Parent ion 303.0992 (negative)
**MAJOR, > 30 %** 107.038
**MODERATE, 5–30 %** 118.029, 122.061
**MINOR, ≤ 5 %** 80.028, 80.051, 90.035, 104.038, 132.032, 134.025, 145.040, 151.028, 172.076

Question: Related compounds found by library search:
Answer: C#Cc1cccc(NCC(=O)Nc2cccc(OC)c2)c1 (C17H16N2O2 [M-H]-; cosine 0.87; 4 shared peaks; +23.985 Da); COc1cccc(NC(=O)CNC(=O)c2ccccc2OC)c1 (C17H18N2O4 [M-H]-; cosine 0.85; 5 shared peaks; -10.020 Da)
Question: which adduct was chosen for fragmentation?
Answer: [M-H]-
Question: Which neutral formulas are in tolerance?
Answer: C15H16N2O5 (+1.8 ppm), C8H13F5N6O (-2.1 ppm), C13H21FN2OS2 (-4.8 ppm), C10H16F4N2O4 (+6.1 ppm); 49 CHNOPSFCl formulas within 10 ppm
Question: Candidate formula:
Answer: C15H16N2O5
Question: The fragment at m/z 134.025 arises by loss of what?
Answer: C8H11NO3
Question: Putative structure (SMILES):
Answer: c1(C(=O)O)ccc(NC(=O)c2ncoc2C(C)C)cc1OC
Question: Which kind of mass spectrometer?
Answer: Bruker timsTOF Pro 2
Question: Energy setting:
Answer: 60 eV
Question: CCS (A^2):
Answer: 174.6
